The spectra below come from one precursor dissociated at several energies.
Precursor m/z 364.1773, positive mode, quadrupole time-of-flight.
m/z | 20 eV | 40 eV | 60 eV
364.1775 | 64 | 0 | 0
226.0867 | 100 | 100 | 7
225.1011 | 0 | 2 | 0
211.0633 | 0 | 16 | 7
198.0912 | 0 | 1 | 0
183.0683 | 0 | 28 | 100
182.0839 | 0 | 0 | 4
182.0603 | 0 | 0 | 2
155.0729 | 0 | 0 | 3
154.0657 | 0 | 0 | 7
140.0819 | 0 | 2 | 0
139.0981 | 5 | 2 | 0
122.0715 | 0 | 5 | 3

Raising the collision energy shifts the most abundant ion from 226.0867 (C14H12NO2+) to 183.0683 (C10H7N4+).
ADDUCT: [M+H]+
FRAGMENTS: 226.0867 C14H12NO2+, 211.0633 C11H7N4O+, 183.0683 C10H7N4+
FORMULA: C20H21N5O2
SMILES: c1(Nc2cccc(OC)c2)ccccc1C(=O)NC1CCc2ncnn2C1
